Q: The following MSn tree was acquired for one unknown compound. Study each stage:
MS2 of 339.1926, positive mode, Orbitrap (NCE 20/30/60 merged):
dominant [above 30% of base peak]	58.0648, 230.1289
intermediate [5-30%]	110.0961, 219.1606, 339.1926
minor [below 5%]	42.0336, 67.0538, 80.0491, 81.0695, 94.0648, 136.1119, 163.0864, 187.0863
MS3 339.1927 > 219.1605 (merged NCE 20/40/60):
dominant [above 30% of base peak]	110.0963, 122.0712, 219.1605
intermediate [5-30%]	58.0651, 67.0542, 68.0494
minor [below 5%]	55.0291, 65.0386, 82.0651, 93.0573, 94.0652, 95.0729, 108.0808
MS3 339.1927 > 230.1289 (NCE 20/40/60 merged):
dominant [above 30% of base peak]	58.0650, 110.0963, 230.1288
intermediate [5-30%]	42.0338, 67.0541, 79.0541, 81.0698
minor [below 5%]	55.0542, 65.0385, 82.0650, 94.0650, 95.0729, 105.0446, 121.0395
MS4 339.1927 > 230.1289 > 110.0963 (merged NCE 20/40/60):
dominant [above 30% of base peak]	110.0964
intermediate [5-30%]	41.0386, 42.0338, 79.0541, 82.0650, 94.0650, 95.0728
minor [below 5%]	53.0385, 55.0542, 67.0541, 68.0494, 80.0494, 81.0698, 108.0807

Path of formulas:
C18H23N6O+ -(C6H4N2O)-> C12H19N4+
C18H23N6O+ -(C5H7N3)-> C13H16N3O+ -(C6H4N2O)-> C7H12N+
1. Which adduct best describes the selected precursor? [M+H]+
2. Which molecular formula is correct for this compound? C18H22N6O
3. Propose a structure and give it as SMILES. N#Cc1ccnc(OCC2CCCN(Cc3nnc4n3CCC4)C2)c1
